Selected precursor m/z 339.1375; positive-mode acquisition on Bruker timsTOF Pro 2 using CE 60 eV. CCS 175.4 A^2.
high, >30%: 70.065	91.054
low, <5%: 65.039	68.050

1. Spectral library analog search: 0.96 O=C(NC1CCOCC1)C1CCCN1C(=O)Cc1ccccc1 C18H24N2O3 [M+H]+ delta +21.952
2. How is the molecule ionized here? [M+H]+
3. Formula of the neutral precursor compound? C16H22N2O4S
4. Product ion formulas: 91.054 C7H7+, 70.065 C4H8N+
5. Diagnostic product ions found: 91.054 = benzyl/tropylium, 70.065 = pyrrolinium (proline/pyrrolidine immonium)
6. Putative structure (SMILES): CS(=O)(=O)CCNC(=O)C1CCCN1C(=O)Cc1ccccc1
